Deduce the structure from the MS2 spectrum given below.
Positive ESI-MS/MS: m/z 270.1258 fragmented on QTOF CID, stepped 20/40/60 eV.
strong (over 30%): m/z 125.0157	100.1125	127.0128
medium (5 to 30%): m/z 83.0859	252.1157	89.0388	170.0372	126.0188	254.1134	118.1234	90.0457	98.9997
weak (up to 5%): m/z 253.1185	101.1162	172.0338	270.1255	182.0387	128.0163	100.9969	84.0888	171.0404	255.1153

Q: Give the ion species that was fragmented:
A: [M+H]+
Q: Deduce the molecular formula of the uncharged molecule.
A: C14H20ClNO2
Q: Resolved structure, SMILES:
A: CC(C)CC(O)CNC(=O)Cc1ccccc1Cl
